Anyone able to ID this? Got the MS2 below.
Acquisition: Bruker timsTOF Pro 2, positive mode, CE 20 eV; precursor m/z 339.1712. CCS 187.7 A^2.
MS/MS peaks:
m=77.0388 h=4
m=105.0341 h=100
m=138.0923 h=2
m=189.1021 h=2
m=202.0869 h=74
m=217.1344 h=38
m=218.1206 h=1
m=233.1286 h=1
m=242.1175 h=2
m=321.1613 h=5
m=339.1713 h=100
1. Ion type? [M+H]+
2. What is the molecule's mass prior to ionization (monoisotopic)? 338.1630
3. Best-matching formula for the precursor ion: C20H23N2O3+
4. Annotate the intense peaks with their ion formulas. 321.1613 C20H21N2O2+; 217.1344 C13H17N2O+; 202.0869 C12H12NO2+; 105.0341 C7H5O+; 77.0388 C6H5+
5. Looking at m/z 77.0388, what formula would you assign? C6H5+
6. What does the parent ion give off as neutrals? H2O (water) to 321.1613
7. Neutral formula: C20H22N2O3
8. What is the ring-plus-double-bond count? 11
9. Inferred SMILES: CCOc1cccc(NC(=O)C2CCN(C(=O)c3ccccc3)C2)c1
10. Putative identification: 1-benzoyl-N-(3-ethoxyphenyl)pyrrolidine-3-carboxamide
